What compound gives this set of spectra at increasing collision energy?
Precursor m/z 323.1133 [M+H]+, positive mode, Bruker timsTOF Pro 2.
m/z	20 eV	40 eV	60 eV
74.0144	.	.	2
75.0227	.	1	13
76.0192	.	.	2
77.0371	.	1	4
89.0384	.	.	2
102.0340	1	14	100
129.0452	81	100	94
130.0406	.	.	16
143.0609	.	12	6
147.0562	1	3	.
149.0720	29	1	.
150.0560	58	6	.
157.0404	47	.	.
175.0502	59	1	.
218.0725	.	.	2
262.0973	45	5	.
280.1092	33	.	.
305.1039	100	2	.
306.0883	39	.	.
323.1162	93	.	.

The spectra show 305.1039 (C17H13N4O2+) as the strongest signal at low energy, with 102.0340 (C7H4N+) taking its place at high energy.
- Annotate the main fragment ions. 306.0883 C17H12N3O3+, 305.1039 C17H13N4O2+, 280.1092 C16H14N3O2+, 262.0973 C16H12N3O+, 175.0502 C9H7N2O2+, 157.0404 C9H5N2O+, 150.0560 C8H8NO2+, 149.0720 C8H9N2O+
- Identify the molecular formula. C17H14N4O3
- Structure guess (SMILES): COc1cc(C(N)=O)ccc1NC(=O)c1cnc2ccccc2n1
